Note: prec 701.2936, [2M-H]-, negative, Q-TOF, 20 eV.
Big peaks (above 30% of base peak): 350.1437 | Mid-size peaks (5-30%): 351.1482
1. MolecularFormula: C16H19F2N5O2
2. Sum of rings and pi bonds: 9
